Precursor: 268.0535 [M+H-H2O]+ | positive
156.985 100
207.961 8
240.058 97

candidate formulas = C13H13ClFNO3 (0.0 ppm), C14H11N3O2S (-1.4 ppm), C9H12ClN7S (+1.6 ppm), C9H11F4N3OS (+3.1 ppm), C14H8F5N (-3.2 ppm); 20 CHNOPSFCl formulas within 5 ppm
formula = C13H13ClFNO3
fragments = 240.058 C12H12ClFNO+; 156.985 C7H3ClFO+
groups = carboxylic acid; amide; benzene ring; aryl fluoride; aryl chloride
smiles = OC(=O)C1(NC(=O)c2cccc(F)c2Cl)CCCC1
instrument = Orbitrap ID-X
collision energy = 20% (normalized)
